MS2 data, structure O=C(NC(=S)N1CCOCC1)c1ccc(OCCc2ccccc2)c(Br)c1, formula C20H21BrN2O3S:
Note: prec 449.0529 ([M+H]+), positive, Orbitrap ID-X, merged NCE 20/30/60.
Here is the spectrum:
79.054	5	C6H7+
86.005	23	C3H4NS+
88.075	9	C4H10NO+
103.054	3	C8H7+
105.069	100	C8H9+
130.032	69	C5H8NOS+
198.939	8	C7H4BrO2+
303.002	49	C15H12BrO2+
449.052	3	C20H22BrN2O3S+
